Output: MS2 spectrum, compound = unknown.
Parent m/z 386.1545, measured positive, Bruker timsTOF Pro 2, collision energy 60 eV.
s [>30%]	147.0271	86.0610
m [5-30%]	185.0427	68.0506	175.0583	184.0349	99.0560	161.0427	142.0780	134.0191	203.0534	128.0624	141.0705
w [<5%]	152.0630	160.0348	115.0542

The [M+H]+ assignment implies a neutral mass of 386.1545 - 1.0073 = 385.1472 Da.
Mass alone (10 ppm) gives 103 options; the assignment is C20H23N3O3S, error +3.1 ppm, RDBE 11.
Assign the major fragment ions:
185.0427 C12H9S+, loss of C8H15N3O3
184.0349 C12H8S+, loss of C8H16N3O3
175.0583 C11H11S+, loss of C9H13N3O3
161.0427 C10H9S+, loss of C10H15N3O3
147.0271 C9H7S+, loss of C11H17N3O3
134.0191 C8H6S+, loss of C12H18N3O3
99.0560 C4H7N2O+, loss of C16H17NO2S
86.0610 C4H8NO+, loss of C16H16N2O2S
68.0506 C4H6N+, loss of C16H18N2O3S
Structural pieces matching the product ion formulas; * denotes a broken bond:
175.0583 *CCCc1csc2ccccc12
161.0427 *CCc1csc2ccccc12
147.0271 *Cc1csc2ccccc12
134.0191 *c1csc2ccccc12
All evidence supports C20H23N3O3S with the connectivity CCc1nnc(C2CC(O)CN2C(=O)CCCc2csc3ccccc23)o1.
Isomers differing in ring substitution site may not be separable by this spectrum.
